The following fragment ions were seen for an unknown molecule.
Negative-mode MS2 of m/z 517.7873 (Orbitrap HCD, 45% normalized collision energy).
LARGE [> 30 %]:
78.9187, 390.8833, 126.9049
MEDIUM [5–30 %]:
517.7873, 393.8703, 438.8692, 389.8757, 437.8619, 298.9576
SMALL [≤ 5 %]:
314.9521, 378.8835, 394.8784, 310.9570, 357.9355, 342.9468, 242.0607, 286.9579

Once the [M-H]- adduct is accounted for, M = 517.7873 + 1.0073 = 518.7946 Da.
Allowing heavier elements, C15H8Br2INO2 fits at -4.0 ppm (RDBE 11).
Sub-formulas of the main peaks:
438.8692 C15H7BrINO2-, loss of a bromine radical (Br)
437.8619 C15H6BrINO2-, loss of hydrogen bromide (BrH)
393.8703 C14H6BrIN-, loss of CHBrO2
390.8833 C15H7Br2NO2-, loss of an iodine radical (I)
389.8757 C15H6Br2NO2-, loss of hydrogen iodide (HI)
126.9049 I-, loss of C15H7Br2NO2; iodide
78.9187 Br-, loss of C15H7BrINO2; bromide
Bond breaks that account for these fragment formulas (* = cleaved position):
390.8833 *c1ccc2c(c1)C(=Cc1cc(Br)c(O)c(Br)c1)C(=O)N2
389.8757 *c1ccc2c(c1)C(=Cc1cc(Br)c(O)c(Br)c1)C(=O)N2
Hence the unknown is O=C1Nc2ccc(I)cc2C1=Cc1cc(Br)c(O)c(Br)c1, corresponding to C15H8Br2INO2.
What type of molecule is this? Indolines
